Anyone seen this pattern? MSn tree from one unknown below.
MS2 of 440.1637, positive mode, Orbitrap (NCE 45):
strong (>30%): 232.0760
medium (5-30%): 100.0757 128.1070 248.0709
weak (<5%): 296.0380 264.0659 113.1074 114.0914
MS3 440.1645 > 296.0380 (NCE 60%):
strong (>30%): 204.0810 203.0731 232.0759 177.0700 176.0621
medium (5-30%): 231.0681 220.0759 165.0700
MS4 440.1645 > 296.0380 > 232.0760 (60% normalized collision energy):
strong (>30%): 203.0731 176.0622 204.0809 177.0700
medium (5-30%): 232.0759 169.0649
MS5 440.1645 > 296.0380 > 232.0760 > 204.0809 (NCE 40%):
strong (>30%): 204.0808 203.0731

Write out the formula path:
C23H26N3O4S+ -(C7H16N2O)-> C16H10NO3S+ -(O2S)-> C16H10NO+ -(CO)-> C15H10N+
Question: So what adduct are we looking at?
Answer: [M+H]+
Question: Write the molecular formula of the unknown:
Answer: C23H25N3O4S
Question: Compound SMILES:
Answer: O=c1[nH]c2c(c3ccccc13)Cc1cc(S(=O)(=O)NCCCN3CCOCC3)ccc1-2
